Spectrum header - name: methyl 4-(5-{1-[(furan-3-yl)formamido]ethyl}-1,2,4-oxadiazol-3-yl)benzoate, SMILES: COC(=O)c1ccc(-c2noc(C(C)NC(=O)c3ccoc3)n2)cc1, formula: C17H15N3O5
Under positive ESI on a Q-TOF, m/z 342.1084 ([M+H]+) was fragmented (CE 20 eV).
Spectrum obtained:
```
342.110 | 4
166.051 | 7
138.056 | 45
95.013 | 100
```
